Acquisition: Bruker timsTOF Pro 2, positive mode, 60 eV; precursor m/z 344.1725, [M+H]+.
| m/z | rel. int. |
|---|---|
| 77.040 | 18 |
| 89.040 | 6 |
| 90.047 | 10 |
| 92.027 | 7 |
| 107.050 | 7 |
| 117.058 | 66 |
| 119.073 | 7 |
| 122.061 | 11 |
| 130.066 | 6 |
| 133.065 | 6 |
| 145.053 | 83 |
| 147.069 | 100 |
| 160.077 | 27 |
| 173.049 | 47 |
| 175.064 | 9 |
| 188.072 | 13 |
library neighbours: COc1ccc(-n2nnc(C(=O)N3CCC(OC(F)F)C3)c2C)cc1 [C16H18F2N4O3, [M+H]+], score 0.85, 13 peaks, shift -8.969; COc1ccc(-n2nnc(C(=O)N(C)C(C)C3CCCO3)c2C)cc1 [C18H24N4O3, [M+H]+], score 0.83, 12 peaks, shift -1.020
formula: C17H21N5O3
diagnostic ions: 77.040 = phenyl
rdbe: 10
smiles: c1cc(-n2nnc(C(=O)N3CCOC4CNCC43)c2C)ccc1OC
